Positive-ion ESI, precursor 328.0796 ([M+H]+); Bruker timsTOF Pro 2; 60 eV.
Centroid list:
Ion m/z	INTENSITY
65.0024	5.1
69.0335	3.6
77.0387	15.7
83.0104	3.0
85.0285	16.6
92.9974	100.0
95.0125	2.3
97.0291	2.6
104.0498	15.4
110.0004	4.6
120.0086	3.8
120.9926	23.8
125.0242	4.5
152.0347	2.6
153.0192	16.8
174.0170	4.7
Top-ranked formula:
C15H12F3NO4
Proposed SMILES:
COC(=O)c1coc(C(=O)N(CC(F)(F)F)c2ccccc2)c1
